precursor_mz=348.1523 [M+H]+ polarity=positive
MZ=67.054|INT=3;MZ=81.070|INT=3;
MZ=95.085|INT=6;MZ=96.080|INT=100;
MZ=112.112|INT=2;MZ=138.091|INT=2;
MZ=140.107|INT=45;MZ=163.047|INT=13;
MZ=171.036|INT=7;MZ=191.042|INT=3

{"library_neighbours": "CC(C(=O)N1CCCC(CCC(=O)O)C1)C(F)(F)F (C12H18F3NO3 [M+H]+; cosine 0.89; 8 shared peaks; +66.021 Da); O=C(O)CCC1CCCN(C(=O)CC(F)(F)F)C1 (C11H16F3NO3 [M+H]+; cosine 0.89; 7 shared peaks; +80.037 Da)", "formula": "C15H20F3N3O3", "smiles": "Cn1nc(C(F)(F)F)cc1CC(=O)N1CCCC(CCC(=O)O)C1", "instrument": "Orbitrap ID-X", "collision_energy": "NCE 60"}
